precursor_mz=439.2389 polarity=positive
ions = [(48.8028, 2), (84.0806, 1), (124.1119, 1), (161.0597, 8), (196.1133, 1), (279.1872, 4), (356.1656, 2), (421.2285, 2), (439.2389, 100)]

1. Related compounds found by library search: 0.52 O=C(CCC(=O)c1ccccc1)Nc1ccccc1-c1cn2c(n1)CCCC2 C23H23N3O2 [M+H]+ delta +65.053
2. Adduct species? [M+H]+
3. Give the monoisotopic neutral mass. 438.2319
4. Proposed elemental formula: C26H31FN2O3
5. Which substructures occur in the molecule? amide, ketone, tertiary amine, benzene ring, piperidine, aryl fluoride
6. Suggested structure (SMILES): O=C(CCC(=O)N1CCC(N2CCC(Oc3ccccc3F)CC2)CC1)c1ccccc1
7. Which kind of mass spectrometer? Orbitrap ID-X
8. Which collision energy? NCE 20
